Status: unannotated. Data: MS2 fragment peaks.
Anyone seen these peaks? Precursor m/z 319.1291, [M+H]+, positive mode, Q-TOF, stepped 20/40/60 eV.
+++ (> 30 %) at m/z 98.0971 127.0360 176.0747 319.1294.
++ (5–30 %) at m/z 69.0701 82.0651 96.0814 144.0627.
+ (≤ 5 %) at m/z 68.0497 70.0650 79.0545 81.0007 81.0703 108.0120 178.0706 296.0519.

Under [M+H]+, neutral M equals 319.1291 - 1.0073 = 318.1218 Da.
Entry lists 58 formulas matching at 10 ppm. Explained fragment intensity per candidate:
C12H14F4N6 +0.7 ppm, 99%
C9H18N8O3S -1.4 ppm, 99%
C14H20F2N2O2S +1.5 ppm, 99%
C9H16ClFN10 -4.3 ppm, 99%
C9H15FN8O4 +5.6 ppm, 99%
No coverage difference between C14H20F2N2O2S and C12H14F4N6 was observed; formula = C14H20F2N2O2S (+1.5 ppm, RDBE 5).
Assign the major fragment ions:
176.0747 C7H14NO2S+, loss of C7H7F2N
127.0360 C7H5F2+, loss of C7H16N2O2S
98.0971 C6H12N+, loss of C8H9F2NO2S
96.0814 C6H10N+, loss of C8H11F2NO2S
69.0701 C5H9+, loss of C9H12F2N2O2S
Our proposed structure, CC1CN(S(C)(=O)=O)CCC1NCc1cc(F)ccc1F, matches the formula C14H20F2N2O2S.
